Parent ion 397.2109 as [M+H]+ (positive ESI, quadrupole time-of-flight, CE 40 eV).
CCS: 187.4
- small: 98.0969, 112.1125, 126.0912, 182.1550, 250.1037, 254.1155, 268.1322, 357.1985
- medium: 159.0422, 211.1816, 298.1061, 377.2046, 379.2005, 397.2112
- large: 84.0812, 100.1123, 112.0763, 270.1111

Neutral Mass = 396.2025
Precursor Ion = C21H28F3N2O2+
Fragments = 270.1111 C14H15F3NO+; 112.0763 C6H10NO+; 100.1123 C6H14N+
Diagnostic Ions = 84.0812 = tetrahydropyridinium (piperidine type)
Formula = C21H27F3N2O2
Rdbe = 8
Groups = amide, benzene ring, piperidine, trifluoromethyl
Smiles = c1ccc(C(F)(F)F)cc1CC(=O)N1CCCC(C(=O)N2CCC(C)CC2)C1
Name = 1-[3-(4-methylpiperidine-1-carbonyl)piperidin-1-yl]-2-[3-(trifluoromethyl)phenyl]ethan-1-one
